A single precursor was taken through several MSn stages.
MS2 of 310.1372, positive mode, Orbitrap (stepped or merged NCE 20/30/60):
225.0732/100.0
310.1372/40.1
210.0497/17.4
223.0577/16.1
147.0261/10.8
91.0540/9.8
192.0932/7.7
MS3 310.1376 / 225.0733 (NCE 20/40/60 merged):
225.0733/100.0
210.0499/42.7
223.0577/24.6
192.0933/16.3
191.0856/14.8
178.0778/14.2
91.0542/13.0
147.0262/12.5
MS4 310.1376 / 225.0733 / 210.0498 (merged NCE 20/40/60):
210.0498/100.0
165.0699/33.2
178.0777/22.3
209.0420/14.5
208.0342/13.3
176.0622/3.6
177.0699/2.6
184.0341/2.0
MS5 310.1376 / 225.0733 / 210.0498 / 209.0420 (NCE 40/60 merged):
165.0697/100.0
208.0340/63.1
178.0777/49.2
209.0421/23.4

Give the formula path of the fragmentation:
C18H20N3S+, minus C3H7N3 gives C15H13S+, minus CH3 gives C14H10S+, minus H gives C14H9S+
By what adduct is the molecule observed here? [M+H]+. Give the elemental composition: C18H19N3S. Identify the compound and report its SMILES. c1ccc2c(c1)CSc1ccccc1C2CNC1=NCCN1.
